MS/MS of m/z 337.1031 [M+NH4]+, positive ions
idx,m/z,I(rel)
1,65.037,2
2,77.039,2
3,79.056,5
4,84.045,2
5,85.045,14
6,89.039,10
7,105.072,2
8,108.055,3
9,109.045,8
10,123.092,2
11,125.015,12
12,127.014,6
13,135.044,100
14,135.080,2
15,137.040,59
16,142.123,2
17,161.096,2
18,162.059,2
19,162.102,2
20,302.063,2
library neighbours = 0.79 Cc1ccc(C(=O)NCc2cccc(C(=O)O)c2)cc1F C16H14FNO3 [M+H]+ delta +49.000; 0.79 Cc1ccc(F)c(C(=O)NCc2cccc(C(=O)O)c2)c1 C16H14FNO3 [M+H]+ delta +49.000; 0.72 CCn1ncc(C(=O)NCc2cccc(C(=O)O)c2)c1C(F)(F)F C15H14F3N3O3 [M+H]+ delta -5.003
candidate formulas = C13H15F2NO4S (+0.9 ppm), C10H14ClN5O5 (+2.9 ppm), C12H14FNO8 (-3.4 ppm); 65 CHNOPSFCl formulas within 10 ppm
formula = C13H15F2NO4S
smiles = O=C(O)c1cccc(CNS(=O)(=O)CC2CC(F)(F)C2)c1
name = 3-{[(3,3-difluorocyclobutyl)methanesulfonamido]methyl}benzoic acid
instrument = Bruker timsTOF Pro 2
collision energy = 40 eV
ccs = 175.2
